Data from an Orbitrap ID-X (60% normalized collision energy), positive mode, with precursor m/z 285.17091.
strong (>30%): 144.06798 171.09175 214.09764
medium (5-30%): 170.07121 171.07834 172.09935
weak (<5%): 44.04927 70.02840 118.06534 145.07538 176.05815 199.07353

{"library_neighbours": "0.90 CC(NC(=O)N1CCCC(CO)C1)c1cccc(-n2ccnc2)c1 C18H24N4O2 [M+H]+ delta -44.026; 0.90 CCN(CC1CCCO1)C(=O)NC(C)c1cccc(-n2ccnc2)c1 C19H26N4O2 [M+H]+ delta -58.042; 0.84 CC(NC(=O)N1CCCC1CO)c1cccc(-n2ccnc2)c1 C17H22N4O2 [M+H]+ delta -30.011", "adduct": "[M+H]+", "formula": "C16H20N4O", "fragments": "214.09764 C12H12N3O+; 172.09935 C11H12N2+; 171.09175 C11H11N2+; 171.07834 C10H9N3+; 170.07121 C10H8N3+; 145.07538 C9H9N2+; 144.06798 C9H8N2+; 70.02840 C3H4NO+", "neutral_losses": "C4H9N (pyrrolidine) to 214.09764", "smiles": "CC(NC(=O)N1CCCC1)c1ccc(-n2ccnc2)cc1"}
